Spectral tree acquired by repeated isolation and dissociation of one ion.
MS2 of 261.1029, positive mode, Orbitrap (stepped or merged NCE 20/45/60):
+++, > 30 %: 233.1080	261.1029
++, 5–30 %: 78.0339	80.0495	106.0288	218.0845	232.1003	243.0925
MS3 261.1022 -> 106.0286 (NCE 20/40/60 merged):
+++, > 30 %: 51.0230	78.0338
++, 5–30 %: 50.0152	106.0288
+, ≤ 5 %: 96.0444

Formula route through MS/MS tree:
C17H13N2O+ -(C11H9N)-> C6H4NO+
Question: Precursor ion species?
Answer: [M+H]+
Question: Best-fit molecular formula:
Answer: C17H12N2O
Question: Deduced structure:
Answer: O=C(C=Cc1ccc2ccccc2n1)c1ccncc1
